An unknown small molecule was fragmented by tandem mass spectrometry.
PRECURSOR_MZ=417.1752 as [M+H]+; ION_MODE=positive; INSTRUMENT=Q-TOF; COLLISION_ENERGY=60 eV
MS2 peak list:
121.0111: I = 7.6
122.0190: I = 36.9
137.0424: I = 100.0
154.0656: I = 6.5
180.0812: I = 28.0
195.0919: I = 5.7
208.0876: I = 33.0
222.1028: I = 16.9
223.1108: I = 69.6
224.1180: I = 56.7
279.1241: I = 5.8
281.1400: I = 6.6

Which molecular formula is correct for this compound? C24H24N4OS. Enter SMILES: CSc1ccc(CN(C)C(=O)c2cc(-c3ccccc3)nc3c2c(C)nn3C)cc1. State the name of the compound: N,1,3-trimethyl-N-{[4-(methylsulfanyl)phenyl]methyl}-6-phenyl-1H-pyrazolo[3,4-b]pyridine-4-carboxamide.
